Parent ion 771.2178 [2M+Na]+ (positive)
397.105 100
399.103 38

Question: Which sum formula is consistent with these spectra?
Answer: C18H19ClN4O3
Question: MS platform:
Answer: Bruker timsTOF Pro 2
Question: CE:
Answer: stepped 20/40/60 eV
Question: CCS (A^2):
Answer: 257.9
